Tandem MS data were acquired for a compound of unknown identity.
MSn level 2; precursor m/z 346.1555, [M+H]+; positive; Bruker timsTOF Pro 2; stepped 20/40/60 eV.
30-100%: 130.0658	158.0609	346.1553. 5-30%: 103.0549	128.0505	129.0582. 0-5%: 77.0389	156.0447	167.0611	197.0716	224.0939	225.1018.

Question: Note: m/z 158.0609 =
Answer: C10H8NO+
Question: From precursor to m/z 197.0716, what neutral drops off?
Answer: C9H11NO
Question: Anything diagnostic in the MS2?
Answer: 77.0389 = phenyl
Question: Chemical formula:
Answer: C21H19N3O2
Question: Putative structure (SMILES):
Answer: O=C(Nc1ccccc1)C1CCCN1C(=O)c1cccc2ncccc12
